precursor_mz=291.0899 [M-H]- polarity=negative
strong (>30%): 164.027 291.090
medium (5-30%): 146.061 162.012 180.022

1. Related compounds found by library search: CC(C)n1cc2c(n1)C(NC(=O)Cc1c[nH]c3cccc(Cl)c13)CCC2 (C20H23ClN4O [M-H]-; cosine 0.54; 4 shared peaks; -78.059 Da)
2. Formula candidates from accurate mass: C15H17ClN2O2 (-2.3 ppm), C12H20O6S (-3.0 ppm), C16H12N4O2 (+3.9 ppm), C8H13F5N4O2 (+4.5 ppm), C12H17FO7 (+4.6 ppm); 21 CHNOPSFCl formulas within 5 ppm
3. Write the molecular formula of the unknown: C15H17ClN2O2
4. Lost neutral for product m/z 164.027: C6H9NO2
5. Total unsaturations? 8
6. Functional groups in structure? amide, benzene ring, indole, aryl chloride
7. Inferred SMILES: O=C(Cc1c[nH]c2cc(Cl)ccc12)NCC1CCOC1
8. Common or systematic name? 2-(6-chloro-1H-indol-3-yl)-N-[(oxolan-3-yl)methyl]acetamide
9. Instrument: Orbitrap ID-X, MSn scans merged into one pseudo-MS2
10. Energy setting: merged NCE 20/40/45/60
